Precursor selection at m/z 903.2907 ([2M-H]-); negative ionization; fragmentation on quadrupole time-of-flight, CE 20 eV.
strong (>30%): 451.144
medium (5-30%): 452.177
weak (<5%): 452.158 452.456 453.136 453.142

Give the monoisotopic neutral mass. 452.1494
Write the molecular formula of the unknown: C20H26Cl2N6O2
Formula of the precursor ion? C40H51Cl4N12O4-
